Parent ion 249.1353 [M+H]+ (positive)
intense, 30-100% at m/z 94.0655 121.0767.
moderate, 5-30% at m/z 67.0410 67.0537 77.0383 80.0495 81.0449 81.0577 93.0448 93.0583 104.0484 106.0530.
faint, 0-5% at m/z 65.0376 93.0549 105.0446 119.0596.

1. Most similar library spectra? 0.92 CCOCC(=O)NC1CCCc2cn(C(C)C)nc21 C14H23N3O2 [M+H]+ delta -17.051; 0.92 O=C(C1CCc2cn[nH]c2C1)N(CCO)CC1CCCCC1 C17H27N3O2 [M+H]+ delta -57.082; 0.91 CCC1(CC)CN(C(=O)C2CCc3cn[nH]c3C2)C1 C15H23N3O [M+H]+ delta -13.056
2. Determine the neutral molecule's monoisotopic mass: 248.1273
3. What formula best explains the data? C12H16N4O2
4. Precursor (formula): C12H17N4O2+
5. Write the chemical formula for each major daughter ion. 121.0767 C7H9N2+, 94.0655 C6H8N+, 81.0449 C4H5N2+
6. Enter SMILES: O=C1CN(C(=O)C2CCCc3[nH]ncc32)CCN1
7. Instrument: Bruker timsTOF Pro 2
8. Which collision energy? 60 eV
9. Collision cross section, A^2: 162.2
